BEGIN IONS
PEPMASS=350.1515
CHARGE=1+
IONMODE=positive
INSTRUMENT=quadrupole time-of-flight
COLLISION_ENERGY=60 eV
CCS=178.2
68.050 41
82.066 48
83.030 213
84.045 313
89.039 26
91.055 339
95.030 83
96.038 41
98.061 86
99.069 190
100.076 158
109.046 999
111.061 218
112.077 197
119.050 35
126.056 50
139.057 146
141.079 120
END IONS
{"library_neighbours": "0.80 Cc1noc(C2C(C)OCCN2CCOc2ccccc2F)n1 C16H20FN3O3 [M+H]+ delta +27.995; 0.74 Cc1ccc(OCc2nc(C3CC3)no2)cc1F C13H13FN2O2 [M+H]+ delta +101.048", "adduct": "[M+H]+", "formula": "C17H20FN3O4", "fragments": "112.077 C6H10NO+; 111.061 C7H8F+; 109.046 C7H6F+; 84.045 C4H6NO+; 83.030 C5H4F+", "smiles": "Cc1ccc(F)c(OCC(=O)N2CCOC(C)C2c2nc(C)no2)c1", "name": "2-(2-fluoro-5-methylphenoxy)-1-[(2R,3S)-2-methyl-3-(3-methyl-1,2,4-oxadiazol-5-yl)morpholin-4-yl]ethan-1-one"}
